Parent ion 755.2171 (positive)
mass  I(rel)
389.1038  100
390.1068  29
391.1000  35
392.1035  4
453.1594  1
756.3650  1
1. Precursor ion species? [2M+Na]+
2. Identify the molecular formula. C21H19ClN2O2
3. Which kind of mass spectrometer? Bruker timsTOF Pro 2
4. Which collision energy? 40 eV
5. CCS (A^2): 259.6
